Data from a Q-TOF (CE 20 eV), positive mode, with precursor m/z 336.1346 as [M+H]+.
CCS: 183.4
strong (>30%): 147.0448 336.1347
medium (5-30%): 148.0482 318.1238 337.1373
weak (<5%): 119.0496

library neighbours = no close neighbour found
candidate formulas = C19H17N3O3 (+1.0 ppm), C9H24ClFN5O3P (-4.8 ppm), C12H25F3NO2PS (-6.7 ppm); 60 CHNOPSFCl formulas within 10 ppm
formula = C19H17N3O3
fragments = 318.1238 C19H16N3O2+; 147.0448 C9H7O2+; 119.0496 C8H7O+
neutral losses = H2O (water) to 318.1238
smiles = c1cccc2nc(CN(C)C(=O)c3ccc4c(c3)COC4)[nH]c(=O)c12
name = N-methyl-N-[(4-oxo-3,4-dihydroquinazolin-2-yl)methyl]-1,3-dihydro-2-benzofuran-5-carboxamide
